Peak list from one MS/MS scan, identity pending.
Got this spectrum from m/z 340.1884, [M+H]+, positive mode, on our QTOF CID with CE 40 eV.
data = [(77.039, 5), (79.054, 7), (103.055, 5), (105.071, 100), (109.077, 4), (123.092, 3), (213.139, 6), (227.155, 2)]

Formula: C17H21N7O
Smiles: Cc1ccc(Cn2nc(C)c(CCC(=O)Nc3nnn[nH]3)c2C)cc1
